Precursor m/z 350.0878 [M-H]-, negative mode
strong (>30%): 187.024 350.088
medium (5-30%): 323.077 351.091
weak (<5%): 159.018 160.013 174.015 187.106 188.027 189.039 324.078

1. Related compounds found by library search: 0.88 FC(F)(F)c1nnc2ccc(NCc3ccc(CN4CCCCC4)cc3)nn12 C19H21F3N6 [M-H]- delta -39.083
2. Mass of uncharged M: 351.0943
3. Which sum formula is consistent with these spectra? C15H12F3N5O2
4. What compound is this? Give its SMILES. COC(=O)c1ccc(CNc2ccc3nnc(C(F)(F)F)n3n2)cc1
5. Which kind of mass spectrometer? Bruker timsTOF Pro 2
6. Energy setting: 20 eV
7. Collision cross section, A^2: 179.2
